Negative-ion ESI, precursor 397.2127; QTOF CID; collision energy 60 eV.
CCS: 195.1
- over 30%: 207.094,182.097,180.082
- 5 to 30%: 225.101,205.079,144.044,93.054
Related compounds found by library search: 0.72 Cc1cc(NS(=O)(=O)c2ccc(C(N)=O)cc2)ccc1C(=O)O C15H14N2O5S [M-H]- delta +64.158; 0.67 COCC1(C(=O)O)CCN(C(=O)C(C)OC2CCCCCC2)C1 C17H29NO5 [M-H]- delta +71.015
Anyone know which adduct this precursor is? [M+HCOO]-
Formulas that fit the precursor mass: C17H29ClN6 (+0.8 ppm), C22H28N2O2 (-1.6 ppm), C15H25FN8O (+2.7 ppm), C20H27F3N2 (+5.3 ppm), C17H34ClFN2S (+8.4 ppm); 29 CHNOPSFCl formulas within 10 ppm
So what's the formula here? C22H28N2O2
Proposed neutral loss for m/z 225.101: C9H16O3
Total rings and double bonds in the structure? 10
Can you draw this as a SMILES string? CCCC1(CO)CCN(C(=O)c2ccccc2Nc2ccc(C)cc2)C1
Title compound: (1-{2-[(4-methylphenyl)amino]benzoyl}-3-propylpyrrolidin-3-yl)methanol
